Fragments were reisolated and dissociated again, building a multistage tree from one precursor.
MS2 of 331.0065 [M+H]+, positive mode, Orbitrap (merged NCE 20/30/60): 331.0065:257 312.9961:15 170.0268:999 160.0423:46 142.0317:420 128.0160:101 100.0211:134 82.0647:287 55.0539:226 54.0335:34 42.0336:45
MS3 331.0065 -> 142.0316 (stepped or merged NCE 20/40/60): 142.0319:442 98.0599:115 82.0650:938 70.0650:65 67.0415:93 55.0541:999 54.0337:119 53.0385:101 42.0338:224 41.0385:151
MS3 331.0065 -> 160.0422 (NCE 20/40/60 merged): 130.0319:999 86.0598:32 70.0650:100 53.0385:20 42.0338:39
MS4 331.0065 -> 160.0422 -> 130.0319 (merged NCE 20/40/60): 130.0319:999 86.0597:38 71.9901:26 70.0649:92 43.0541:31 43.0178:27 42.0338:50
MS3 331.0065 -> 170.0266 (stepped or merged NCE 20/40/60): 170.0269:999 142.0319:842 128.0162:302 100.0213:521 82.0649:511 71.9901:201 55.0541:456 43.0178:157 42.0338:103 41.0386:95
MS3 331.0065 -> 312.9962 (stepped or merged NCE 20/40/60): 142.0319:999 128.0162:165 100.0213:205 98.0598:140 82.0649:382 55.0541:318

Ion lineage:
C13H13Cl2N2O2S+ -(C7H5Cl2NO)-> C6H8NOS+
C13H13Cl2N2O2S+ -(C6H5Cl2N)-> C7H8NO2S+
C13H13Cl2N2O2S+ -(H2O)-> C13H11Cl2N2OS+
Formula	C13H12Cl2N2O2S
Name	N-(2,4-dichlorophenyl)-2-[(4,5-dimethyl-1,3-oxazol-2-yl)sulfanyl]acetamide
Smiles	Cc1nc(SCC(=O)Nc2ccc(Cl)cc2Cl)oc1C
